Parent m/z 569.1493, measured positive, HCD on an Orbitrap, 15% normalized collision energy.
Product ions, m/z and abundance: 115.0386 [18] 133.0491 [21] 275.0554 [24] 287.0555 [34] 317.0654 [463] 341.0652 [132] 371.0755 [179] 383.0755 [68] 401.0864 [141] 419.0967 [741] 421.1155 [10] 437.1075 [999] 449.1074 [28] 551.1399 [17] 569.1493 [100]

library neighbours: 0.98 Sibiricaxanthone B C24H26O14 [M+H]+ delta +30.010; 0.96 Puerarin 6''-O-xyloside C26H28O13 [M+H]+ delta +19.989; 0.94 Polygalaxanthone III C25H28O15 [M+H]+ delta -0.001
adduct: [M+H]+
candidate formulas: C19H29FN6O9S2 (-0.2 ppm), C15H31ClF5N6O5PS (-0.5 ppm), C25H28O15 (-1.4 ppm), C25H26Cl2N10S (-3.4 ppm), C20H34ClFO13S (+4.9 ppm); 393 CHNOPSFCl formulas within 5 ppm
formula: C25H28O15
neutral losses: C5H8O4 (an anhydropentose) to 437.1075
np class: Shikimates and Phenylpropanoids / Xanthones
groups: phenol, alcohol, methoxy, benzene ring
name: Polygalaxanthone XI
smiles: COc1cc2c(=O)c3c(O)c(C4OC(CO)C(O)C(O)C4OC4OCC(O)(CO)C4O)c(O)cc3oc2cc1O
reported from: Polygala tenuifolia
